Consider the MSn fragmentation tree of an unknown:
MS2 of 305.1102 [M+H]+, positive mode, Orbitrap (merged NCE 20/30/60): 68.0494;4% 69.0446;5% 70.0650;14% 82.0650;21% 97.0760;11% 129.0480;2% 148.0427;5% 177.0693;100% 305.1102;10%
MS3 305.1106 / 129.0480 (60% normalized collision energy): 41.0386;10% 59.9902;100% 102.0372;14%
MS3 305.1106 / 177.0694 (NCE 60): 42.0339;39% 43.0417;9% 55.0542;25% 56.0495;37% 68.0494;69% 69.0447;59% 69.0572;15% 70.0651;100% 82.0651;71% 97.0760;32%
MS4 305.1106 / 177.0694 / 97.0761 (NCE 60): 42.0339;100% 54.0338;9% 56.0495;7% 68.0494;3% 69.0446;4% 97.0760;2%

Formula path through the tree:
C11H21N4O2S2+, minus C6H12N2O2S gives C5H9N2S+
C11H21N4O2S2+, minus C5H8N2S gives C6H13N2O2S+, minus CH4O2S gives C5H9N2+
Formula: C11H20N4O2S2
Structure, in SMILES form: n1sc(CN2CCC(NS(C)(=O)=O)C2)nc1C(C)C
